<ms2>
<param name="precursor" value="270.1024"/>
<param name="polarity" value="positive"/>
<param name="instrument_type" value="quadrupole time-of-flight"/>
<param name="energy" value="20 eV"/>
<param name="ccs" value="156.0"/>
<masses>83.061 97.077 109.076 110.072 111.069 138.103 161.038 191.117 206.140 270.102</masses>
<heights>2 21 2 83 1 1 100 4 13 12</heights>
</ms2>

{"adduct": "[M+H]+", "neutral_mass": "269.0946", "precursor_ion": "C10H16N5O2S+", "fragments": "161.038 C5H9N2O2S+, 110.072 C5H8N3+, 97.077 C5H9N2+", "formula": "C10H15N5O2S", "rdbe": "6", "groups": "aniline nitrogen, sulfonamide, pyrazole", "smiles": "S(=O)(=O)(c1c(C)cnn1C)N(C)c1cnn(C)c1"}
